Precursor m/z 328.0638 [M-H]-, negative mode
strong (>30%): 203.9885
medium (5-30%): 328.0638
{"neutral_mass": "329.0713", "formula": "C12H16ClN5O2S", "smiles": "Cc1cc(S(=O)(=O)NCc2nc(N(C)C)n[nH]2)ccc1Cl", "name": "4-chloro-N-{[5-(dimethylamino)-4H-1,2,4-triazol-3-yl]methyl}-3-methylbenzene-1-sulfonamide", "instrument": "Orbitrap ID-X", "collision_energy": "NCE 15"}
